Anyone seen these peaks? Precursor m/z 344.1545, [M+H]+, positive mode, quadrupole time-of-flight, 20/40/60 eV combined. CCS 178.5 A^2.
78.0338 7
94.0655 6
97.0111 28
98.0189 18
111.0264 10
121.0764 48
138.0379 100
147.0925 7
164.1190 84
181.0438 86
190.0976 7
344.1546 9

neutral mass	343.1467
formula	C17H21N5OS
rdbe	10
groups	urea, pyridine, piperazine, thiazole
smiles	O=C(NCc1nc(C2CC2)cs1)N1CCN(c2ccccn2)CC1
name	N-[(4-cyclopropyl-1,3-thiazol-2-yl)methyl]-4-(pyridin-2-yl)piperazine-1-carboxamide
